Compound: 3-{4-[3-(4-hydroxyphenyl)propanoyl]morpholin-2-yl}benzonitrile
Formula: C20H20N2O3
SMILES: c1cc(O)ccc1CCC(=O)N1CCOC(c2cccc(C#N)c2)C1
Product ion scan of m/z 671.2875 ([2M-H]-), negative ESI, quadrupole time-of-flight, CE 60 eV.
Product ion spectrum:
**over 30%** 144.045 [C9H6NO-] / 187.088 [C11H11N2O-]
**5 to 30%** 157.077 [C10H9N2-] / 190.087 [C11H12NO2-] / 335.142 [C20H19N2O3-]
**up to 5%** 116.050 [C8H6N-] / 142.066 [C10H8N-] / 229.098 [C13H13N2O2-]
CCS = 251.7
